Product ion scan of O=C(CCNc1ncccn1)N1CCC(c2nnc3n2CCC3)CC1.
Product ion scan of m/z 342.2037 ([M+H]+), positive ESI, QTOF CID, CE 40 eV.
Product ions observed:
108.056; 83 [C5H6N3+]
110.072; 4 [C5H8N3+]
150.067; 27 [C7H8N3O+]
176.118; 4 [C10H14N3+]
191.130; 4 [C10H15N4+]
193.145; 100 [C10H17N4+]
247.156; 17 [C13H19N4O+]
